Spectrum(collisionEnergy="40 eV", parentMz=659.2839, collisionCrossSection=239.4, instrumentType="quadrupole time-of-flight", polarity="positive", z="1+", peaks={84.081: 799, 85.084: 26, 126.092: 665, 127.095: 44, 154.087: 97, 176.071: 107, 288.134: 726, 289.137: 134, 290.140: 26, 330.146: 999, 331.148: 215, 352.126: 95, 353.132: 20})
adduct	[2M+H]+
neutral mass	329.1376
formula	C17H19N3O4
smiles	CC(=O)N1CCC(C)(c2nc(-c3ccc4c(c3)OCCO4)no2)C1
